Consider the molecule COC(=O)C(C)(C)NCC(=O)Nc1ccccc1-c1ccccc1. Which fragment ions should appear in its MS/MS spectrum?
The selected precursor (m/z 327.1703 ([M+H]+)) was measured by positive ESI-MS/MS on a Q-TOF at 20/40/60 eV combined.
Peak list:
big peaks: m/z 70.065, 102.091, 130.087, 267.150
mid-size peaks: m/z 170.097, 327.170
small peaks: m/z 73.065, 152.062, 153.070
